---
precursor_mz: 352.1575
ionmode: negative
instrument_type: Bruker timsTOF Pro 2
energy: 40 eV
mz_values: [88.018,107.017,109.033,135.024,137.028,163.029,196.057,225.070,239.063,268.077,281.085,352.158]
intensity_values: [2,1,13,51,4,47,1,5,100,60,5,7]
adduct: [M-H]-
neutral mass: 353.1652
neutral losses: C4H9N (pyrrolidine) to 281.085
formula: C19H20FN5O
rdbe: 12
groups: amide, tertiary amine, benzene ring, pyrrolidine, aryl fluoride
smiles: O=C(NC(CN1CCCC1)c1ccccc1)c1cc(F)cc2[nH]nnc12
